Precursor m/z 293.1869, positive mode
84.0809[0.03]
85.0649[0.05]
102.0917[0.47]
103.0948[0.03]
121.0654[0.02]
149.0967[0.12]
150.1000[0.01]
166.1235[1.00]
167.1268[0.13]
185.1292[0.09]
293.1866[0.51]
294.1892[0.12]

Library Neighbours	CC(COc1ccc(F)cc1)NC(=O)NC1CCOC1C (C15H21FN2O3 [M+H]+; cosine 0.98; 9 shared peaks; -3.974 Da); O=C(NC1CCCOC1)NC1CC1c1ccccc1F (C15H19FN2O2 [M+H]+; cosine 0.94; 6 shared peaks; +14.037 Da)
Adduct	[M+H]+
Formula	C16H24N2O3
Rdbe	6
Smiles	N(C(=O)NC(C)COc1ccc(C)cc1)C1CCOC1C
Instrument	Bruker timsTOF Pro 2
Collision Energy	20 eV
Ccs	170.4
